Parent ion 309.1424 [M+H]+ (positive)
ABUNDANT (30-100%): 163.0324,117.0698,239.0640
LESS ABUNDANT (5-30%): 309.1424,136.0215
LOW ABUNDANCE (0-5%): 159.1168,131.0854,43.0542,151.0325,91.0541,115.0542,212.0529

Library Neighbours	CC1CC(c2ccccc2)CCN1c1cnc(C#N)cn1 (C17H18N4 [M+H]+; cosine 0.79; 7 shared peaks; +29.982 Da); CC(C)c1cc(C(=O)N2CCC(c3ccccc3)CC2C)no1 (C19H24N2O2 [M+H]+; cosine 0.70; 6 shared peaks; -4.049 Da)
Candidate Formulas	C19H20N2S (+1.3 ppm), C16H21FN2OS (-2.4 ppm), C18H25ClS (-4.6 ppm); 18 CHNOPSFCl formulas within 5 ppm
Formula	C19H20N2S
Smiles	CC(C)C1CN2C(=NC1c1ccccc1)Sc1ccccc12
Instrument	Orbitrap ID-X
Collision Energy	NCE 45%
